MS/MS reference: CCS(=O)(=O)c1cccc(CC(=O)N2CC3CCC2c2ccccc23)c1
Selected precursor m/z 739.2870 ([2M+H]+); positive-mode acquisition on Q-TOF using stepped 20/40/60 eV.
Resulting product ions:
strong (>30%): 370.1483 [C21H24NO3S+]
medium (5-30%): 143.0867 [C11H11+]
weak (<5%): 160.1131 [C11H14N+] 739.2885
CCS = 260.4
